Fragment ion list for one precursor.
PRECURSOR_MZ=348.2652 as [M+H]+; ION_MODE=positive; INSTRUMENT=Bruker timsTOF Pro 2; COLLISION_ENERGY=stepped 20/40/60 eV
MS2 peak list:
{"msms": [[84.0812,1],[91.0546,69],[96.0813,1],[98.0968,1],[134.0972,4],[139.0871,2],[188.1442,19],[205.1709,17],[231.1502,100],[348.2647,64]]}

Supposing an [M+H]+ ion, M works out to 348.2652 - 1.0073 = 347.2579 Da.
Formula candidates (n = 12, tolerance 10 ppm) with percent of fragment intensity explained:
C20H33N3O2 +1.9 ppm, 100%
C15H34ClN7 +4.3 ppm, 48%
C13H30FN9O +6.3 ppm, 49%
C16H29N9 +9.6 ppm, 53%
Fragment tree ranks C20H33N3O2 first (+1.9 ppm, RDBE 6).
Going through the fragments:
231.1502 C14H19N2O+, loss of C6H15NO
205.1709 C13H21N2+, loss of C7H13NO2
188.1442 C13H18N+, loss of C7H16N2O2
134.0972 C9H12N+, loss of C11H22N2O2
91.0546 C7H7+, loss of C13H27N3O2; benzyl/tropylium
The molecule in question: 1-[(1-benzylpiperidin-3-yl)methyl]-3-(1-hydroxy-2,3-dimethylbutan-2-yl)urea (C20H33N3O2), SMILES CC(C)C(C)(CO)NC(=O)NCC1CCCN(Cc2ccccc2)C1.
